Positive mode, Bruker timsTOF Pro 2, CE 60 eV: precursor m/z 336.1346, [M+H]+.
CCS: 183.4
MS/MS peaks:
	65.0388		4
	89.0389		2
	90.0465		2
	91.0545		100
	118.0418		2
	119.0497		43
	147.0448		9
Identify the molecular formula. C19H17N3O3. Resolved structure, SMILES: CN(Cc1nc2ccccc2c(=O)[nH]1)C(=O)c1ccc2c(c1)COC2.
